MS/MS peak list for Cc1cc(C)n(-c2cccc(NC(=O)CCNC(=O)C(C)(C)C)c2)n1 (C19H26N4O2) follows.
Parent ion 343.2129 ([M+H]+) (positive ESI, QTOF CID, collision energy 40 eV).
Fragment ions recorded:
114.0919 68
132.0689 38
156.1028 51
171.0925 38
188.1190 999
224.1191 32
230.1296 60
242.1301 239
CCS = 181.7
